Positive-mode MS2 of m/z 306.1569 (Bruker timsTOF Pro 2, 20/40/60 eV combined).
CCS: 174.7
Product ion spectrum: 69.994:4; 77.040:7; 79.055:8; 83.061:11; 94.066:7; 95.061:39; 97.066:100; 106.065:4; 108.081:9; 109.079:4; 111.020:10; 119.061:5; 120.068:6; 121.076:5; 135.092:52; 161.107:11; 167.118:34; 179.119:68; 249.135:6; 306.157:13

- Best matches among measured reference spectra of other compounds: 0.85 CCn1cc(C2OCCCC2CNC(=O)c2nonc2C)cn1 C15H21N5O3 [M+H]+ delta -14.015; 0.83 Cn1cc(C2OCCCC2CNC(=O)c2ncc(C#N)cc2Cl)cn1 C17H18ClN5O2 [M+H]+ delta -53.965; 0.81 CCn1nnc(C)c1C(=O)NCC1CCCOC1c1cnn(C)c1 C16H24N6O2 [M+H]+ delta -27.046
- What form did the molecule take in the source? [M+H]+
- Identify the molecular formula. C14H19N5O3
- Can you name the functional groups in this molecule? amide, pyrazole
- SMILES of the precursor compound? Cc1nonc1C(=O)NCC1CCCOC1c1cnn(C)c1
- Identified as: 4-methyl-N-{[(2R,3S)-2-(1-methyl-1H-pyrazol-4-yl)oxan-3-yl]methyl}-1,2,5-oxadiazole-3-carboxamide
